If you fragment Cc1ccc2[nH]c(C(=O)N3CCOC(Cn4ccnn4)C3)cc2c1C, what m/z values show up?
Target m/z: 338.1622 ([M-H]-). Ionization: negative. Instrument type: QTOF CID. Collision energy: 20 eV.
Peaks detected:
338.1613  841 | 255.1152  39 | 213.1045  41 | 188.0713  999 | 144.0819  275 | 68.0239  76
